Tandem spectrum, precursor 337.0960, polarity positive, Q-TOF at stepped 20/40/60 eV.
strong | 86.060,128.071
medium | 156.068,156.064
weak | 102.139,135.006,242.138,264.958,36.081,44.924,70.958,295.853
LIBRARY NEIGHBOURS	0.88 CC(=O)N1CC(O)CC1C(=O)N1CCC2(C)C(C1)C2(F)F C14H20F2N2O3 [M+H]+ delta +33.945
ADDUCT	[M+H-NH3]+
CANDIDATE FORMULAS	C16H20ClN3O4 (+2.9 ppm), C7H16F5N9S (-4.8 ppm), C10H21ClN7O3P (+5.9 ppm), C11H18ClF2N7O2 (-7.3 ppm); 82 CHNOPSFCl formulas within 10 ppm
FORMULA	C16H20ClN3O4
FRAGMENTS	156.068 C10H8N2+; 156.064 C7H10NO3+; 128.071 C6H10NO2+; 86.060 C4H8NO+
RDBE	8
NAME	2-{[(2R,4S)-1-acetyl-4-hydroxypyrrolidin-2-yl]formamido}-2-(3-chlorophenyl)propanamide
SMILES	CC(=O)N1CC(O)CC1C(=O)NC(C)(C(N)=O)c1cccc(Cl)c1
